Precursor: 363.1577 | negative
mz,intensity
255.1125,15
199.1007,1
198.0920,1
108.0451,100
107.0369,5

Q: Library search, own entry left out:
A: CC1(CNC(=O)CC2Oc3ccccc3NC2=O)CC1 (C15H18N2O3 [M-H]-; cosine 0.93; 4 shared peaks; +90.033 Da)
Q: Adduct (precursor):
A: [M-H]-
Q: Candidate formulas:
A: C19H20N6O2 (+0.6 ppm), C11H27ClF2N6OS (+7.2 ppm), C17H27F2O4P (+9.5 ppm); 75 CHNOPSFCl formulas within 10 ppm
Q: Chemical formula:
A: C19H20N6O2
Q: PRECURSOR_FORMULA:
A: C19H19N6O2-
Q: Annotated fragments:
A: 255.1125 C15H15N2O2-, 108.0451 C6H6NO-, 107.0369 C4H3N4-
Q: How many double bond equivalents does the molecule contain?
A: 13
Q: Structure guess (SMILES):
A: Cc1ccc(OCc2cccc(C(=O)N3CCCC3c3nnn[nH]3)c2)cn1
Q: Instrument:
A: Bruker timsTOF Pro 2
Q: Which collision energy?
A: 40 eV
Q: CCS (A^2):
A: 186.8
